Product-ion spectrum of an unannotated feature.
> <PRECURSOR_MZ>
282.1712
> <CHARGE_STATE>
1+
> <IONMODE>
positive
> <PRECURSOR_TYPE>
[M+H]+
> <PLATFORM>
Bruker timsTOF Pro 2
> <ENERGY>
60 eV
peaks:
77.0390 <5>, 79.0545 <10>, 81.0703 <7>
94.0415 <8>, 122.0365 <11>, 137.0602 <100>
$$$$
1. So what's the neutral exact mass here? 281.1627
2. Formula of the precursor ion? C15H24NO4+
3. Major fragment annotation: 137.0602 C8H9O2+; 122.0365 C7H6O2+; 94.0415 C6H6O+; 81.0703 C6H9+; 79.0545 C6H7+
4. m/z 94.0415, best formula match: C6H6O+
5. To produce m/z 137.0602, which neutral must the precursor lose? C7H15NO2
6. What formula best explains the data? C15H23NO4
7. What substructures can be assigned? carboxylic acid; amide; furan
8. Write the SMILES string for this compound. CCc1cc(C)c(C(=O)NCC(CC)(CC)C(=O)O)o1
9. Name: 2-ethyl-2-{[(5-ethyl-3-methylfuran-2-yl)formamido]methyl}butanoic acid
